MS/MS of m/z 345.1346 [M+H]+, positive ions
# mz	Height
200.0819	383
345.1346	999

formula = C20H16N4O2
smiles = Cc1cc(NC(=O)c2cc(-c3ccccc3)on2)n(-c2ccccc2)n1
instrument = Orbitrap ID-X
collision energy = 20% (normalized)
